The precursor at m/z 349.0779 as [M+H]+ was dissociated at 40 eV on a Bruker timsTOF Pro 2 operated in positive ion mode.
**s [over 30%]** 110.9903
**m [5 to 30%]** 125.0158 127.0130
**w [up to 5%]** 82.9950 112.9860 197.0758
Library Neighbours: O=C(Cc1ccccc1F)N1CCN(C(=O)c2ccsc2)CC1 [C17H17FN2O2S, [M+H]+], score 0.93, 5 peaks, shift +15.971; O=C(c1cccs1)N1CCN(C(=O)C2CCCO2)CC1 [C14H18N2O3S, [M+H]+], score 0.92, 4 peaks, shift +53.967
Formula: C17H17ClN2O2S
Fragments: 125.0158 C7H6Cl+, 110.9903 C5H3OS+, 82.9950 C4H3S+
Smiles: O=C(Cc1ccc(Cl)cc1)N1CCN(C(=O)c2ccsc2)CC1
